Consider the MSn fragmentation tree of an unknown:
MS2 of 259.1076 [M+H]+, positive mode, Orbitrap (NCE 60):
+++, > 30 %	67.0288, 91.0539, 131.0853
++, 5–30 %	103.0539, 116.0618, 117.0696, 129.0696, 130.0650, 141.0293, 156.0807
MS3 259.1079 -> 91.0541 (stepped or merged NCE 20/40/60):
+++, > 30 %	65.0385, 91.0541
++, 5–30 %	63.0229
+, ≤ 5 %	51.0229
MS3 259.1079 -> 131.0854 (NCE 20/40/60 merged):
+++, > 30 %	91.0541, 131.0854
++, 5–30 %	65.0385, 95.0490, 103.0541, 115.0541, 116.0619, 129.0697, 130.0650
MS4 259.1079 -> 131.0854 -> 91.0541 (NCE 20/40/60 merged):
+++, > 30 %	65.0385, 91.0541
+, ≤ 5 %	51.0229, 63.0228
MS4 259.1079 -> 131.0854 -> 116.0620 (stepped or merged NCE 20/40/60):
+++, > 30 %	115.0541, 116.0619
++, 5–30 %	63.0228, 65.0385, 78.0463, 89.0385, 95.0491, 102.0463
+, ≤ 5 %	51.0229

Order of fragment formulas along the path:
C14H15N2O3+ -(C7H8N2O3)-> C7H7+
C14H15N2O3+ -(C4H4N2O3)-> C10H11+ -(C3H4)-> C7H7+
C14H15N2O3+ -(C4H4N2O3)-> C10H11+ -(CH3)-> C9H8+
Q: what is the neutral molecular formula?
C14H14N2O3
Output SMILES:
C1C(c2ccccc2)CCN1c1nc(C(=O)O)co1
